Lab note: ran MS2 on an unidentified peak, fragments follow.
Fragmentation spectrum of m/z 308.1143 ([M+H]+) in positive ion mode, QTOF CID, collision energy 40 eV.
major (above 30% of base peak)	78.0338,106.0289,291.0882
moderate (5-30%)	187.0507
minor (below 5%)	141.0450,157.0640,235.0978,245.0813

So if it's [M+H]+, the molecule itself is 308.1143 - 1.0073 = 307.1070 Da.
Elemental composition C16H13N5O2 (+0.3 ppm, RDBE 13), picked from 39 formulas within 10 ppm.
Working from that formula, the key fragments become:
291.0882 C16H11N4O2+, loss of ammonia (H3N)
141.0450 C9H5N2+, loss of C7H9N3O2
106.0289 C6H4NO+, loss of C10H10N4O
78.0338 C5H4N+, loss of C11H10N4O2
Cleavage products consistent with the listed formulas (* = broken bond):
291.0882 *C(=O)c1ccn(-c2ccc(NC(=O)c3ccncc3)cc2)n1
141.0450 *c1ccc(-n2ccc(*)n2)cc1
106.0289 *C(=O)c1ccncc1
78.0338 *c1ccncc1
Everything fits NC(=O)c1ccn(-c2ccc(NC(=O)c3ccncc3)cc2)n1, a C16H13N5O2 molecule.
